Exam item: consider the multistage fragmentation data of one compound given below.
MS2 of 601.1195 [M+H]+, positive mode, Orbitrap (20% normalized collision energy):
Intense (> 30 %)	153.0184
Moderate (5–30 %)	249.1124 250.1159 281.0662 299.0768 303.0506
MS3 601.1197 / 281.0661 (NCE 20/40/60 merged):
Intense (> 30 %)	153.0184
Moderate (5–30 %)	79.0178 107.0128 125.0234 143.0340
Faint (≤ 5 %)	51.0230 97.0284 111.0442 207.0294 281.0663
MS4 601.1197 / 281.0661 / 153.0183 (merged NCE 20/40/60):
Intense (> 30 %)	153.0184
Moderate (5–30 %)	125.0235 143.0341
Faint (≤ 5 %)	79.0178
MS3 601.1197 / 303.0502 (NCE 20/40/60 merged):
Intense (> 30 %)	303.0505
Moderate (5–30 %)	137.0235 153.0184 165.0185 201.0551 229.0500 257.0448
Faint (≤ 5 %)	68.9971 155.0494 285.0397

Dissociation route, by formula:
C28H25O15+, minus C15H12O8 gives C13H13O7+, minus C6H8O3 gives C7H5O4+
C28H25O15+, minus C13H14O8 gives C15H11O7+
Formula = C28H24O15
Smiles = CC1OC(Oc2c(-c3ccc(O)c(O)c3)oc3cc(O)cc(O)c3c2=O)C(O)C(OC(=O)c2cc(O)c(O)c(O)c2)C1O
Name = 3''-Galloylquercitrin
